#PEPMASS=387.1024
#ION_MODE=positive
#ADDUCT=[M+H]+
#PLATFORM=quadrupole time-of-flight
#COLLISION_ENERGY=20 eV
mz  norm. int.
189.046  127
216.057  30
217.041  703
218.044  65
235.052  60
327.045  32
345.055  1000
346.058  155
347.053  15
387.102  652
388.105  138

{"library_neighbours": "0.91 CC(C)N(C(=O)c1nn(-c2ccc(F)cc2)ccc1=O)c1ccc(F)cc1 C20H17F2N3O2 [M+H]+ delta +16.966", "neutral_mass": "386.0946", "formula": "C19H16ClFN4O2", "fragments": "345.055 C16H11ClFN4O2+, 327.045 C16H9ClFN4O+", "smiles": "CC(C)N(C(=O)c1nn(-c2ccc(F)cc2)ccc1=O)c1ccc(Cl)cn1"}
